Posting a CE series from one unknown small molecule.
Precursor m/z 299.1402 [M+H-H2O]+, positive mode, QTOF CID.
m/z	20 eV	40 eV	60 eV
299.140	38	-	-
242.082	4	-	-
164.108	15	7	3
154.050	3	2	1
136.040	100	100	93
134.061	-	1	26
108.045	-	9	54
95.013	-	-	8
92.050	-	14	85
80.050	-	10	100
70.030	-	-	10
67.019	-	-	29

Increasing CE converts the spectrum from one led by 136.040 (C7H6NO2+) to one led by 80.050 (C5H6N+).
1. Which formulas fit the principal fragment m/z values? 136.040 C7H6NO2+, 134.061 C8H8NO+, 108.045 C6H6NO+, 92.050 C6H6N+, 80.050 C5H6N+, 70.030 C3H4NO+, 67.019 C4H3O+
2. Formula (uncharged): C17H20N2O4
3. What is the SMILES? N1(C(=O)c2cncc(OC(C)C)c2)CCOC(c2ccco2)C1
